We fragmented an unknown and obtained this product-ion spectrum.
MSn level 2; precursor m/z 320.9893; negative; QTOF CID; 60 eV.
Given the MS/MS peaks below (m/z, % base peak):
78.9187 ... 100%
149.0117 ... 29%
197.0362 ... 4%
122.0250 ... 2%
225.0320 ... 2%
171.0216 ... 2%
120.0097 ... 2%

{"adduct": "[M-H]-", "neutral_mass": "321.9953", "diagnostic_ions": "78.9187 = bromide", "formula": "C13H11BrN2O3", "groups": "amide, phenol, methoxy, benzene ring, pyridine, aryl bromide", "smiles": "COc1ccc(O)c(NC(=O)c2ncccc2Br)c1"}
